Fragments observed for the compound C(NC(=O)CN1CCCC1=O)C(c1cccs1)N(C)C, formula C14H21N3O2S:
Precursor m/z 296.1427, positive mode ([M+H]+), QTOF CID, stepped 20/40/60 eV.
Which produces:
• 69.033=5
• 70.065=15
• 98.060=100
• 126.055=70
• 251.086=30
• 253.082=2
• 296.143=6
CCS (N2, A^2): 163.3
